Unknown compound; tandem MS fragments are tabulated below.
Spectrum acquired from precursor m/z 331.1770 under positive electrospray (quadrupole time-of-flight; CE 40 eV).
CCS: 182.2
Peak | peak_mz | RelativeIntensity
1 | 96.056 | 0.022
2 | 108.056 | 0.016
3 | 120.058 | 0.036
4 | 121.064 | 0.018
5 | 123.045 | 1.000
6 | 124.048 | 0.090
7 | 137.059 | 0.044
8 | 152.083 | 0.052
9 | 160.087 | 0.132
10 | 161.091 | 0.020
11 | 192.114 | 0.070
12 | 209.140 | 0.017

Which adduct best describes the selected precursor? [M+H]+
Annotate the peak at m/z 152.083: C7H10N3O+
Based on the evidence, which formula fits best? C17H22N4O3
RDB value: 9
Compound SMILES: COC1CC(CNC(=O)c2c(C)coc2C)N(c2ccncn2)C1
